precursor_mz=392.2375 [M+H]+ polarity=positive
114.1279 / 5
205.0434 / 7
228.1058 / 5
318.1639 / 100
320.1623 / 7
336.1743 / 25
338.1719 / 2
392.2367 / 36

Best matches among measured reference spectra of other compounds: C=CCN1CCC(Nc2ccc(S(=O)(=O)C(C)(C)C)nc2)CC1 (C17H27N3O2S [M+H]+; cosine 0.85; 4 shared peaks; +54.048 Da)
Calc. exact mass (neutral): 391.2293
Top-ranked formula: C21H33N3O2S
What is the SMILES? CN(C(=O)CSCC(=O)Nc1ccccc1NC(C)(C)C)C1CCCCC1
Instrument: Bruker timsTOF Pro 2
Which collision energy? 20 eV
CCS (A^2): 199.8
